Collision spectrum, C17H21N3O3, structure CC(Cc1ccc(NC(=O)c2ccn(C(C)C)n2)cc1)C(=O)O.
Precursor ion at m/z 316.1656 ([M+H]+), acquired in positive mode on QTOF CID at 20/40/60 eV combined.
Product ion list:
MZ	RelativeIntensity
95.024	100
106.065	18
137.071	90
155.082	3
242.129	4
316.166	8
Collision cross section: 183.4
